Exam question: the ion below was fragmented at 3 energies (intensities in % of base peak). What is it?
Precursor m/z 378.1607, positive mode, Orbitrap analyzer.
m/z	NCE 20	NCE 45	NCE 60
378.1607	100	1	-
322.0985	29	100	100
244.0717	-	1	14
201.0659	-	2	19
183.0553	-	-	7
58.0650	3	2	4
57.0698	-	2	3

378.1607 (C22H21FN3O2+) dominates at low energy and 322.0985 (C18H13FN3O2+) at high energy.
- Adduct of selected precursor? [M+H]+
- Fragment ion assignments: 322.0985 C18H13FN3O2+
- Formula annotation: C22H20FN3O2
- Proposed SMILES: CC(C)Cn1c(-c2ccc(F)cc2)nc2c(c(=O)c3ccccc3n2C)c1=O
